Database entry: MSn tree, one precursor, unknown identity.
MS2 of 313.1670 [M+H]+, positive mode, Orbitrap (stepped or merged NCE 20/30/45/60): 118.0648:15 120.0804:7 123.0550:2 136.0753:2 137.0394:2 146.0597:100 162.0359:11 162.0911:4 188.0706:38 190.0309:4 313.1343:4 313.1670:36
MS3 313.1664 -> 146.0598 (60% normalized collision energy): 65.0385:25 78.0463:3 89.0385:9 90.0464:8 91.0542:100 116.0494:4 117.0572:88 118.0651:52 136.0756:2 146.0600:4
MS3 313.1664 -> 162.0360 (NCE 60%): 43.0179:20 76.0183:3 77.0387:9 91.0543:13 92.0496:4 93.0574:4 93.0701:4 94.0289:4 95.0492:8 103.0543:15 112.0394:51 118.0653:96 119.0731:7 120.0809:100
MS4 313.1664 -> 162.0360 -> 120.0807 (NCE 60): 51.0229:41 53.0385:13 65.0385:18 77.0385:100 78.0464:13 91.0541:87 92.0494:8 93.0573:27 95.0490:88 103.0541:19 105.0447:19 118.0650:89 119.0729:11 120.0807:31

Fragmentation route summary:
C17H21N4O2+ -(C8H13N3O)-> C9H8NO+
Deduce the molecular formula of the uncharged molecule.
C17H20N4O2
Can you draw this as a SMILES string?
CCc1nn(C)cc1NC(=O)c1ccc2c(c1)CCN2C(C)=O
